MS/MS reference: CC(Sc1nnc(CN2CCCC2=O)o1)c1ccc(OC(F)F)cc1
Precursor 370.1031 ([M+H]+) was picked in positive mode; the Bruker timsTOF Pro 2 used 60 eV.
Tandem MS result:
strong (>30%): 121.0655
medium (5-30%): 77.0390 91.0546 93.0705 98.0607 103.0550 171.0622
weak (<5%): 70.0655
